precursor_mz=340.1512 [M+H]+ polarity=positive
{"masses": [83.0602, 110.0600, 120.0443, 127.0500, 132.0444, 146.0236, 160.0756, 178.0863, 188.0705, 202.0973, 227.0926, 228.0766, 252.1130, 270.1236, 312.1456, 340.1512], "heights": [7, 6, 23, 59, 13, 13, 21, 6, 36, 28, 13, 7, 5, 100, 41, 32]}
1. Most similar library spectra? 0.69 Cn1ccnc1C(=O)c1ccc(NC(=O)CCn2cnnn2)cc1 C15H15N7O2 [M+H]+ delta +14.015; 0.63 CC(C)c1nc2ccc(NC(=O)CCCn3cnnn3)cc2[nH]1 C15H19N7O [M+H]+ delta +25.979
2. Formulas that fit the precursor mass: C8H18F5N7O2 (-0.9 ppm), C16H17N7O2 (-1.3 ppm), C18H26ClNOS (+4.6 ppm), C14H30NO2PS2 (-4.8 ppm); 25 CHNOPSFCl formulas within 5 ppm
3. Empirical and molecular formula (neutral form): C16H17N7O2
4. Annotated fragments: 270.1236 C15H16N3O2+; 202.0973 C11H12N3O+; 188.0705 C11H10NO2+; 160.0756 C10H10NO+; 120.0443 C7H6NO+
5. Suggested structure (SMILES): c1ccc(C(=O)c2nccn2C)cc1NC(=O)CCCn1cnnn1
6. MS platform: Orbitrap ID-X
7. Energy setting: stepped or merged NCE 20/30/60
